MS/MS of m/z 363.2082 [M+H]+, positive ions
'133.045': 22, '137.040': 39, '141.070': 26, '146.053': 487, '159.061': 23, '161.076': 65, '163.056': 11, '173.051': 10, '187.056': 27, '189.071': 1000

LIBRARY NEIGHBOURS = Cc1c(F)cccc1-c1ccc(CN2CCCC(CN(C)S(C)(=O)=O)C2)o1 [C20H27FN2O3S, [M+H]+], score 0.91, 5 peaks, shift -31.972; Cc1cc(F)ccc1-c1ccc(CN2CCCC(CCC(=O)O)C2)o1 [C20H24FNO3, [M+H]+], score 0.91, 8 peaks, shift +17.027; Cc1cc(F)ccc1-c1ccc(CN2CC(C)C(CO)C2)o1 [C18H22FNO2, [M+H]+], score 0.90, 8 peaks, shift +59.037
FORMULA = C20H27FN2O3
FRAGMENTS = 189.071 C12H10FO+; 161.076 C11H10F+; 146.053 C10H7F+
SMILES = Cc1cc(F)ccc1-c1ccc(CNCC(C)(O)CN2CCOCC2)o1
INSTRUMENT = Orbitrap ID-X
COLLISION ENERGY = NCE 60%
